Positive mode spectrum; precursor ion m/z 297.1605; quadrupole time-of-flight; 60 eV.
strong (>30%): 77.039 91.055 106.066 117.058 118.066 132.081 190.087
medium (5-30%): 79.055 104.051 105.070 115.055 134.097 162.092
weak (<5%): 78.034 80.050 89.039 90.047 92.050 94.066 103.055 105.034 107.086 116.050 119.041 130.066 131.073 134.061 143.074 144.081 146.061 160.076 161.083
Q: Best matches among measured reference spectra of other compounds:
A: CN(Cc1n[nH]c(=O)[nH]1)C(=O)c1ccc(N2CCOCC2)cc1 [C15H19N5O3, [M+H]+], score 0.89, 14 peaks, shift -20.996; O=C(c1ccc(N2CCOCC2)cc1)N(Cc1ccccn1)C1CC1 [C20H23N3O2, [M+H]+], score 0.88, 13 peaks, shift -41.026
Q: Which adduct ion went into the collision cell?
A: [M+H]+
Q: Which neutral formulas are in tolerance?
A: C11H20N8S (+0.2 ppm), C18H20N2O2 (+2.5 ppm), C13H21ClN6 (+5.4 ppm), C13H20F4N2O (+6.9 ppm); 24 CHNOPSFCl formulas within 10 ppm
Q: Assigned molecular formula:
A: C18H20N2O2
Q: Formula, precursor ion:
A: C18H21N2O2+
Q: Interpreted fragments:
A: 190.087 C11H12NO2+; 106.066 C7H8N+; 91.055 C7H7+
Q: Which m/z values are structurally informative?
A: 77.039 = phenyl
Q: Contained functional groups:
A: amide; aniline nitrogen; benzene ring; morpholine
Q: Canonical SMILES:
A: CN(C(=O)c1ccc(N2CCOCC2)cc1)c1ccccc1
